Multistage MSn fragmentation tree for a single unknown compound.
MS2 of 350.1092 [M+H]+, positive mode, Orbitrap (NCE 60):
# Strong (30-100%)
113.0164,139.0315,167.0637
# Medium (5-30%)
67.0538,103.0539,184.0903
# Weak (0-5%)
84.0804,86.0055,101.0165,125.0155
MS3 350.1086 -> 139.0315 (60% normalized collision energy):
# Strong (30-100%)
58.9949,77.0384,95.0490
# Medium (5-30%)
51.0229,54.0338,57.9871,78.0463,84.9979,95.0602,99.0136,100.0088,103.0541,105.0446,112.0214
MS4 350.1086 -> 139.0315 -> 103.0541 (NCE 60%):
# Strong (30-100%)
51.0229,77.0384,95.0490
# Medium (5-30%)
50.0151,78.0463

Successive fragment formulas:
C17H21ClN3OS+ -(C9H13N3OS)-> C8H8Cl+ -(ClH)-> C8H7+
formula: C17H20ClN3OS
smiles: C1CCC(CNC(=O)CCc2cccc(Cl)c2)N1c1nccs1
